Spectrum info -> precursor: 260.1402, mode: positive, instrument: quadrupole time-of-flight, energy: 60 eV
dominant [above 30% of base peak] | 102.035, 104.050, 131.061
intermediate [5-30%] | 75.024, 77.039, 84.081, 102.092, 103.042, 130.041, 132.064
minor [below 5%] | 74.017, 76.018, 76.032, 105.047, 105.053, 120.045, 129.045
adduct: [M+H]+
neutral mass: 259.1321
precursor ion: C14H18N3O2+
formula: C14H17N3O2
groups: amide, alcohol, aniline nitrogen, nitrile, benzene ring, pyrrolidine
smiles: N#Cc1ccc(NCC(=O)N2CCCC2CO)cc1
